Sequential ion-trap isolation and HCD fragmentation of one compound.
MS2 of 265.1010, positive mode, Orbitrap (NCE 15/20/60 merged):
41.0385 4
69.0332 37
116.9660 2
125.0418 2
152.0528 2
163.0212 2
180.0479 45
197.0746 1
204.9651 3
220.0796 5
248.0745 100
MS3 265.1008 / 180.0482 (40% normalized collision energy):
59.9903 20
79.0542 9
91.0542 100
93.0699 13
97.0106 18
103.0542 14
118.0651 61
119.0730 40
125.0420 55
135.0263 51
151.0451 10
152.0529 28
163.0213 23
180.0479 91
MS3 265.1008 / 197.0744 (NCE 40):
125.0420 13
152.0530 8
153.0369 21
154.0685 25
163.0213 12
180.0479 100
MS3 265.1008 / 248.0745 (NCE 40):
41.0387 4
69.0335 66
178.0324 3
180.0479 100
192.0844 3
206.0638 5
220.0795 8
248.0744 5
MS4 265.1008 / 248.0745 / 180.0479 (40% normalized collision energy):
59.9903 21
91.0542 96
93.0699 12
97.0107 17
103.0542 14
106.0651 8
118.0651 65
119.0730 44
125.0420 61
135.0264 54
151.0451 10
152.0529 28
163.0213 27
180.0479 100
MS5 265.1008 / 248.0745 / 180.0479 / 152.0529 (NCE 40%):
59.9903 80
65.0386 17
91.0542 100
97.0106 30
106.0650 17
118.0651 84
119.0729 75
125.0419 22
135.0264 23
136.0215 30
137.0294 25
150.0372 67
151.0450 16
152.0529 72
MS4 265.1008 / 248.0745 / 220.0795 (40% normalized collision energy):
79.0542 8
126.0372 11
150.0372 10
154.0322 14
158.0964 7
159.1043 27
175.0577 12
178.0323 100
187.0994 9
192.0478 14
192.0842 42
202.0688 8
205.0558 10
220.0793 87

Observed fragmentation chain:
C13H17N2O2S+, minus C4H7NO gives C9H10NOS+
C13H17N2O2S+, minus C4H4O gives C9H13N2OS+
C13H17N2O2S+, minus H3N gives C13H14NO2S+, minus C4H4O gives C9H10NOS+, minus CO gives C8H10NS+
C13H17N2O2S+, minus H3N gives C13H14NO2S+, minus CO gives C12H14NOS+
Adduct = [M+H]+
Formula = C13H16N2O2S
Class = Thiophene carboxylic acids and derivatives
Smiles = c1(NC(=O)C2CC2)sc2c(c1C(N)=O)CCCC2
